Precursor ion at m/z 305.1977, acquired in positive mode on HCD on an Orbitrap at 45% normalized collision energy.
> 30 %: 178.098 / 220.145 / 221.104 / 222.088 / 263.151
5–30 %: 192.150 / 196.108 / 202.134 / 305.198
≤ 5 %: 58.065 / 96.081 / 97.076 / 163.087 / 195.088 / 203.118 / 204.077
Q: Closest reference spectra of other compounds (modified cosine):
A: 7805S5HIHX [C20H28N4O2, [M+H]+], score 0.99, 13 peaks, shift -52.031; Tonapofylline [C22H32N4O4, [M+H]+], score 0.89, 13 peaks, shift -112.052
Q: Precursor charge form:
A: [M+H]+
Q: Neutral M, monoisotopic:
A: 304.1899
Q: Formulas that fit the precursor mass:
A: C16H24N4O2 (+1.6 ppm), C13H25FN4O3 (-2.1 ppm), C11H25ClN8 (+4.4 ppm); 7 CHNOPSFCl formulas within 5 ppm
Q: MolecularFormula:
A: C16H24N4O2
Q: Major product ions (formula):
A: 263.151 C13H19N4O2+; 221.104 C10H13N4O2+; 204.077 C10H10N3O2+
Q: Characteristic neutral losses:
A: C3H6 (propene) to 263.151
Q: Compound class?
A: Imidazopyrimidines / Purines and purine derivatives
Q: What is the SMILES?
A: CCCn1c(=O)c2[nH]c(C3CCCC3)nc2n(CCC)c1=O
